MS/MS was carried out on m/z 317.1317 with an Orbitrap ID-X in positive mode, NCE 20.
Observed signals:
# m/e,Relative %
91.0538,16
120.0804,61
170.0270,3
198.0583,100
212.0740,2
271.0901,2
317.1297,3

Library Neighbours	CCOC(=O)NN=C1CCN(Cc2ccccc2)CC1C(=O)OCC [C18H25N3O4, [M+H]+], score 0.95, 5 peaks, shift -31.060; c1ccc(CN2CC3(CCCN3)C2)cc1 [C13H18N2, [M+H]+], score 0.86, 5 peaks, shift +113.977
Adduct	[M+H]+
Formula	C17H20N2O2S
Rdbe	9
Class	Organoheterocyclic compounds / Thienopyridines
Name	Tinoridine
Smiles	c1cccc(CN2CCc3c(sc(N)c3C(=O)OCC)C2)c1
